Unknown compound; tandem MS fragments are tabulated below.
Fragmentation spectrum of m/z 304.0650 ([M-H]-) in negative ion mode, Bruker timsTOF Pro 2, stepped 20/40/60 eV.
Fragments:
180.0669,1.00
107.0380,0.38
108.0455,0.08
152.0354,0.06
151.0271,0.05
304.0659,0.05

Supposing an [M-H]- ion, M works out to 304.0650 + 1.0073 = 305.0723 Da.
Note: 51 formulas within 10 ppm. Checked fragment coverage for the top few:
C15H15NO4S +0.3 ppm, 100%
C13H9F2N5O2 -0.5 ppm, 100%
C8H15N7O2S2 -1.9 ppm, 100%
Coverage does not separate C15H15NO4S from C13H9F2N5O2; the formula is C15H15NO4S (+0.3 ppm, RDBE 9).
Assign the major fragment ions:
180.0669 C9H10NO3-, loss of C6H4OS
152.0354 C7H6NO3-, loss of C8H8OS
151.0271 C7H5NO3-, loss of C8H9OS
108.0455 C6H6NO-, loss of C9H8O3S
107.0380 C6H5NO-, loss of C9H9O3S
Cleaved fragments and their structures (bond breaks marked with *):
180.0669 *Nc1ccc(C(=O)OCC)cc1O
152.0354 *Nc1ccc(C(=O)O*)cc1O
151.0271 *Nc1ccc(C(=O)O*)cc1O
108.0455 *Nc1ccc(*)cc1O
The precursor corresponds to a C15H15NO4S species with structure CCOC(=O)c1ccc(NC(=O)Cc2ccsc2)c(O)c1.
